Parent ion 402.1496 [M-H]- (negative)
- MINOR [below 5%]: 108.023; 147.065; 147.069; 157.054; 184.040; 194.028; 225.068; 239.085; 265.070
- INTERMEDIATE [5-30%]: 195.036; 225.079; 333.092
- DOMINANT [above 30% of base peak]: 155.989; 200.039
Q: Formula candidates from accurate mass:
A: C20H25N3O4S (+0.7 ppm), C16H29F3NO3PS (+2.7 ppm), C11H24F3N9S2 (+5.1 ppm), C20H25F4NOS (-6.0 ppm), C17H27ClFN5OS (-9.9 ppm); 120 CHNOPSFCl formulas within 10 ppm
Q: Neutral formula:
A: C20H25N3O4S
Q: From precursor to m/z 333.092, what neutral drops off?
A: C4H7N
Q: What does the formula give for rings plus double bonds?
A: 10
Q: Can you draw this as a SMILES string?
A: CN(C)S(=O)(=O)c1ccc(N2CCOCC2)c(C(=O)NCc2ccccc2)c1
Q: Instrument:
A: Bruker timsTOF Pro 2
Q: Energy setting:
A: 40 eV
Q: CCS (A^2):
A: 199.1
